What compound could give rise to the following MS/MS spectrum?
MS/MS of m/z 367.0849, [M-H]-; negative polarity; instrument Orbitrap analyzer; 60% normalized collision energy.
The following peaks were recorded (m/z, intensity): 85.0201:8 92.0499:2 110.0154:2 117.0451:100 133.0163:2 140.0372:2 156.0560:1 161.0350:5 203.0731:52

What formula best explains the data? C18H13FN4O4
Canonical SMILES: c1cc(Nc2nc(Nc3cccc(C(=O)O)c3)ncc2F)ccc1C(=O)O
